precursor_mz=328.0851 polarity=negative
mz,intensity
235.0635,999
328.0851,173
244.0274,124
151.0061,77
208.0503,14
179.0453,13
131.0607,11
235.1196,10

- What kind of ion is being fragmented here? [M-H]-
- Uncharged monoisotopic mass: 329.0931
- Give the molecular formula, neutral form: C17H16ClN3O2
- Identify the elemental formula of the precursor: C17H15ClN3O2-
- Functional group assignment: amide, benzene ring, pyridine, aryl chloride
- Structure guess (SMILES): n1cccc2oc(-c3ccc(NC(=O)CCCC)cc3Cl)nc12
- Instrument: Orbitrap ID-X
- CE: NCE 45%
